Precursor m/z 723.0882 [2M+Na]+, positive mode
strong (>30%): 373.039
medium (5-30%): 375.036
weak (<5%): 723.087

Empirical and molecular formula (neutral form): C16H15ClN2O3S. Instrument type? Bruker timsTOF Pro 2. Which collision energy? 20 eV. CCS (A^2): 242.1.
